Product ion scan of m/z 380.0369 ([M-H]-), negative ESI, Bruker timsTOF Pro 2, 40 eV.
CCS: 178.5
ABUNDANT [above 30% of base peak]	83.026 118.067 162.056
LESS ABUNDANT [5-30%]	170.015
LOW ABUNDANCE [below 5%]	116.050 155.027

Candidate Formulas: C15H10ClF2N5O3 (+0.4 ppm), C15H15N3O5S2 (-3.0 ppm), C11H16Cl2F3N3O4 (-7.4 ppm), C12H14ClF2N5O3S (-8.4 ppm), C10H17ClFNO11 (-8.5 ppm); 165 CHNOPSFCl formulas within 10 ppm
Formula: C15H15N3O5S2
Precursor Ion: C15H14N3O5S2-
Rdbe: 10
Name: 1-[(2-acetamido-4-methyl-1,3-thiazol-5-yl)sulfonyl]-2,3-dihydro-1H-indole-7-carboxylic acid
Smiles: CC(=O)Nc1nc(C)c(S(=O)(=O)N2CCc3cccc(C(=O)O)c32)s1
